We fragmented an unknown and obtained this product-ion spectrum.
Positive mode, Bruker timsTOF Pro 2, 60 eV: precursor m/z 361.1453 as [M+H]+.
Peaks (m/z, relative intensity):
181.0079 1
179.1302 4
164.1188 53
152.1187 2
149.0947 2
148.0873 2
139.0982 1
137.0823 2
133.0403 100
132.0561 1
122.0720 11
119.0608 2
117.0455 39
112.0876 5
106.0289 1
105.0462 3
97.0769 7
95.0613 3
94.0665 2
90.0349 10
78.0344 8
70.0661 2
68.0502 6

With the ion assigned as [M+H]+, the free molecule has mass 361.1453 - 1.0073 = 360.1380.
Elemental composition C16H20N6O2S (+3.3 ppm, RDBE 10), picked from 90 formulas within 10 ppm.
Fragments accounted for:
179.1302 C9H15N4+, loss of C7H6N2O2S
164.1188 C9H14N3+, loss of C7H7N3O2S
122.0720 C6H8N3+, loss of C10H13N3O2S
117.0455 C7H5N2+, loss of C9H16N4O2S
112.0876 C5H10N3+, loss of C11H11N3O2S
68.0502 C4H6N+, loss of C12H15N5O2S
Confirmed: CC(C)c1nc2n(n1)CCCC2NS(=O)(=O)c1c[nH]c2ncccc12 (C16H20N6O2S).
